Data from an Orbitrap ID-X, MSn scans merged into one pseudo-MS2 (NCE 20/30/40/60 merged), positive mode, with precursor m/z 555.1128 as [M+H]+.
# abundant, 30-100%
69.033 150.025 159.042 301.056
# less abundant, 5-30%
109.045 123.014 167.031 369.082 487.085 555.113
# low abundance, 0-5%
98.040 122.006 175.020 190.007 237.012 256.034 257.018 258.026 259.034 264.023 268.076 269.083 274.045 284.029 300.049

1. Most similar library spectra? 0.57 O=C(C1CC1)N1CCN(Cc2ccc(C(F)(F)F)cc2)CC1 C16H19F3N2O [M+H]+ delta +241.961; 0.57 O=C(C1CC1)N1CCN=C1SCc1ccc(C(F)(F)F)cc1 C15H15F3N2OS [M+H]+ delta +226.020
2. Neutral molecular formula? C27H18F4N4O3S
3. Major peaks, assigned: 301.056 C14H10FN4OS+, 159.042 C8H6F3+, 69.033 C4H5O+
4. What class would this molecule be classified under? Organooxygen compounds / Ethers
5. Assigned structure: N#Cc1c(Oc2ccc(F)c(NC(=O)Cc3cccc(C(F)(F)F)c3)c2)ccc2nc(NC(=O)C3CC3)sc12
